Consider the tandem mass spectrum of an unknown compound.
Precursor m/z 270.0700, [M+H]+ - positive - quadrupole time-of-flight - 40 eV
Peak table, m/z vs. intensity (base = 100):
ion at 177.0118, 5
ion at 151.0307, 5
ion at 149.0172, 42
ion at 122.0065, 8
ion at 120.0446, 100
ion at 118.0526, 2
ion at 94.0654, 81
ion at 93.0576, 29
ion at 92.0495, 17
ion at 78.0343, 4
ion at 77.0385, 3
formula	C14H11N3OS
groups	amide, benzene ring, pyridine
smiles	O=C(Cc1ccncc1)Nc1ccc2sncc2c1
